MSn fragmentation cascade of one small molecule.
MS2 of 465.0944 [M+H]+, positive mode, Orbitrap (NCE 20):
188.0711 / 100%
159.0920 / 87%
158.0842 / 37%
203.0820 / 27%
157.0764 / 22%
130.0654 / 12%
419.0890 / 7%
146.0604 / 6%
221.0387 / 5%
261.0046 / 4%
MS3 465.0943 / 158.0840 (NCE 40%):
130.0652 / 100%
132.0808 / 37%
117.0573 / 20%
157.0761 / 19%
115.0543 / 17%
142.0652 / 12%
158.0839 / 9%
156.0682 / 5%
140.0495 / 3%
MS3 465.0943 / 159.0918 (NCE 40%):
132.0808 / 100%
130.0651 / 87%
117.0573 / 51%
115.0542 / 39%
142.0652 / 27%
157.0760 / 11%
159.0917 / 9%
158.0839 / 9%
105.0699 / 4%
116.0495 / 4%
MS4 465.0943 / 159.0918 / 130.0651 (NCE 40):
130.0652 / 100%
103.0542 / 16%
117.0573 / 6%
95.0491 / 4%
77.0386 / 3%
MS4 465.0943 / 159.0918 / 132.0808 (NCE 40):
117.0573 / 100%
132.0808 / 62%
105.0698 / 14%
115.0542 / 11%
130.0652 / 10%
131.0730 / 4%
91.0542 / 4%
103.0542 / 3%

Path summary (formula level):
C24H21N2O4S2+, minus C14H11O4S2 gives C10H10N2+
C24H21N2O4S2+, minus C14H10O4S2 gives C10H11N2+, minus CH3N gives C9H8N+
C24H21N2O4S2+, minus C14H10O4S2 gives C10H11N2+, minus CHN gives C9H10N+
MolecularFormula: C24H20N2O4S2
Propose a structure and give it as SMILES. Cc1ccc(C#Cc2ccc(S(=O)(=O)NC(Cc3c[nH]c4ccccc34)C(=O)O)s2)cc1
